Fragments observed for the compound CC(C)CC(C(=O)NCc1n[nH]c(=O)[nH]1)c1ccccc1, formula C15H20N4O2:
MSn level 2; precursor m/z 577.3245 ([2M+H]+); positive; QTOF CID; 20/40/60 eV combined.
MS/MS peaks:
91.054 33
98.035 8
105.070 20
115.062 43
147.117 25
271.154 2
289.166 100
CCS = 248.3
